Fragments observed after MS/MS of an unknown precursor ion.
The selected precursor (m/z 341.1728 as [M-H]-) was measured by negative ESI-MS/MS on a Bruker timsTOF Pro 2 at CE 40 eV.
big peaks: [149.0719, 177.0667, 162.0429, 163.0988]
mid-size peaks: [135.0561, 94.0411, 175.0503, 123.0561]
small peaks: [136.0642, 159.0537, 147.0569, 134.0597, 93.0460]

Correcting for [M-H]-, the parent compound comes out at 341.1728 + 1.0073 = 342.1801 Da.
Elemental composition C17H22N6O2 (-1.0 ppm, RDBE 10), picked from 42 formulas within 10 ppm.
Product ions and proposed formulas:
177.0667 C9H9N2O2-, loss of C8H12N4
175.0503 C9H7N2O2-, loss of C8H14N4
163.0988 C8H11N4-, loss of C9H10N2O2
149.0719 C8H9N2O-, loss of C9H12N4O
135.0561 C7H7N2O-, loss of C10H14N4O
123.0561 C6H7N2O-, loss of C11H14N4O
94.0411 C4H4N3-, loss of C13H17N3O2
Structural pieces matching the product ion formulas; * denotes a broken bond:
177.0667 *C(=O)CCc1c(C)nc(C)[nH]c1=O
163.0988 *N1CCN(c2ncccn2)CC1
149.0719 *CCc1c(C)nc(C)[nH]c1=O
135.0561 *Cc1c(C)nc(C)[nH]c1=O
We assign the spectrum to 2,6-dimethyl-5-{3-oxo-3-[4-(pyrimidin-2-yl)piperazin-1-yl]propyl}-3,4-dihydropyrimidin-4-one, formula C17H22N6O2, SMILES Cc1nc(C)c(CCC(=O)N2CCN(c3ncccn3)CC2)c(=O)[nH]1.
